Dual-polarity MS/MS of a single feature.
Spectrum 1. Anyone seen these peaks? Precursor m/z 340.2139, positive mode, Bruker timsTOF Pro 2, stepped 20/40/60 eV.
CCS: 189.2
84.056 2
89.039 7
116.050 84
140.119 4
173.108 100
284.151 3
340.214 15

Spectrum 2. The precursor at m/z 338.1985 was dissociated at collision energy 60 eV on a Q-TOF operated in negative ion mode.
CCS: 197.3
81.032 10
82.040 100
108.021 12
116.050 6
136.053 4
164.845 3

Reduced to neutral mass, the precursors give 339.2066 from 340.2139 as [M+H]+, 339.2058 from 338.1985 as [M-H]-.
FORMULA: C19H25N5O
FRAGMENTS: from the [M-H]- precursor, 136.053 C6H6N3O-, 116.050 C8H6N-, 108.021 C4H2N3O-, 82.040 C3H4N3-
SMILES: CCC(C)n1nccc1NC(=O)C(C)N(C)Cc1ccc(C#N)cc1
NAME: N-[1-(butan-2-yl)-1H-pyrazol-5-yl]-2-{[(4-cyanophenyl)methyl](methyl)amino}propanamide
